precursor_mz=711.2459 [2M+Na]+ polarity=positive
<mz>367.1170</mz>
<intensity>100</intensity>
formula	C20H16N4O2
precursor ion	C40H32N8NaO4+
fragments	367.1170 C20H16N4NaO2+
instrument	Bruker timsTOF Pro 2
collision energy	20 eV
ccs	265.2
